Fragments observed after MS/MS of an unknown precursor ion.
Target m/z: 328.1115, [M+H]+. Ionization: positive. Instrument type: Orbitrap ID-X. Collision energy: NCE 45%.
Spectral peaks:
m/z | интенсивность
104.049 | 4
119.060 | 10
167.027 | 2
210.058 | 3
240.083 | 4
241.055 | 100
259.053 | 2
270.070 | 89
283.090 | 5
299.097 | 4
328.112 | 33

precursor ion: C17H18N3O2S+
formula: C17H17N3O2S
rdbe: 11
smiles: CC1(C)Cc2c(sc3nc(-c4ccccc4)n(N)c(=O)c23)CO1
